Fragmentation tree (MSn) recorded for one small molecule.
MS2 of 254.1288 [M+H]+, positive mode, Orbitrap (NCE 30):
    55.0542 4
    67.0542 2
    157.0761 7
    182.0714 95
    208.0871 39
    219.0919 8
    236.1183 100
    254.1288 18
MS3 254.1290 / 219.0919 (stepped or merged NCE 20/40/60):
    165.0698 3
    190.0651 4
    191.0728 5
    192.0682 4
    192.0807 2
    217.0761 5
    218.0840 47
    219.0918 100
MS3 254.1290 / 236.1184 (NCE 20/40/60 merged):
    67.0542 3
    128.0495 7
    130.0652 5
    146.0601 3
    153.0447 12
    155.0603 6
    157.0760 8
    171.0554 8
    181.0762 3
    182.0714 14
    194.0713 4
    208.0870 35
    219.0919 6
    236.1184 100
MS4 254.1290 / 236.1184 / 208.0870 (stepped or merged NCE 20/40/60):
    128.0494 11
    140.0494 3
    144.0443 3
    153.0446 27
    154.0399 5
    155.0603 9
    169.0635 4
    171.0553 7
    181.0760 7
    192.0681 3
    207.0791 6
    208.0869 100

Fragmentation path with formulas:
C15H16N3O+, minus H5NO gives C15H11N2+
C15H16N3O+, minus H2O gives C15H14N3+, minus C2H4 gives C13H10N3+
formula	C15H15N3O
smiles	N#Cc1cc2ccccc2nc1N1CCC(O)CC1
